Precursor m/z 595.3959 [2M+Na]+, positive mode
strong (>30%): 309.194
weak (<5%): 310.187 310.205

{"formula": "C18H26N2O", "precursor_ion": "C36H52N4NaO2+", "fragments": "309.194 C18H26N2NaO+", "instrument": "Bruker timsTOF Pro 2", "collision_energy": "40 eV", "ccs": "242.4"}
